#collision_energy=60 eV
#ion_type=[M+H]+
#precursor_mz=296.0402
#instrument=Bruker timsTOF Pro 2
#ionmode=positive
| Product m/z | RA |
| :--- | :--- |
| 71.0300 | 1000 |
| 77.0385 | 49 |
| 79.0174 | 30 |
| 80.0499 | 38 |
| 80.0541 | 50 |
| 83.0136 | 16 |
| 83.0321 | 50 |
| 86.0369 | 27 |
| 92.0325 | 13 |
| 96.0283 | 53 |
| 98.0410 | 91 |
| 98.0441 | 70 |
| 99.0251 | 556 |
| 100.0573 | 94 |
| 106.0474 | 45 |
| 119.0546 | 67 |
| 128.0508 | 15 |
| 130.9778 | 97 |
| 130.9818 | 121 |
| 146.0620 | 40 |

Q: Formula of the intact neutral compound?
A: C10H11F2NO5S
Q: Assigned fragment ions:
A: 146.0620 C6H9FNO2+, 106.0474 C4H6F2N+, 100.0573 C5H7FN+, 71.0300 C4H4F+
Q: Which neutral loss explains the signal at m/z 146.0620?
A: C4H3FO3S
Q: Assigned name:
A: 4,4-difluoro-1-(furan-3-sulfonyl)piperidine-3-carboxylic acid
Q: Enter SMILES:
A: c1cc(S(=O)(=O)N2CCC(F)(F)C(C(=O)O)C2)co1
